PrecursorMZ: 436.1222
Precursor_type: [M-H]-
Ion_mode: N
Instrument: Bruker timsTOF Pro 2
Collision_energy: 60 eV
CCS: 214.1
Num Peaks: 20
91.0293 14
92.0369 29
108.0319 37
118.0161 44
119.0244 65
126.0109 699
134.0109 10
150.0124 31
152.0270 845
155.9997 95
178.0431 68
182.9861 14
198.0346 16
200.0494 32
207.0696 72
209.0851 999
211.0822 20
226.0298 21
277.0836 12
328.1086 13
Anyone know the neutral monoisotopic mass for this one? 437.1288. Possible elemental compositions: C19H24ClN5O3S (+1.5 ppm), C21H21F2NO7 (+2.0 ppm), C13H24F4N5O3PS (+4.8 ppm), C27H19NO5 (+7.2 ppm); 219 CHNOPSFCl formulas within 10 ppm. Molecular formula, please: C19H24ClN5O3S. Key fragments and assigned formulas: 209.0851 C11H14ClN2-; 207.0696 C11H12ClN2-; 200.0494 C7H10N3O2S-; 178.0431 C10H9ClN-; 152.0270 C8H7ClN-; 126.0109 C6H5ClN-; 119.0244 C6H3N2O-. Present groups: aniline nitrogen, sulfonamide, urea, benzene ring, pyridine, piperidine, aryl chloride. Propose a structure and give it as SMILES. CN(C)S(=O)(=O)c1ccc(NC(=O)N2CCC(Nc3ccc(Cl)cc3)CC2)nc1.
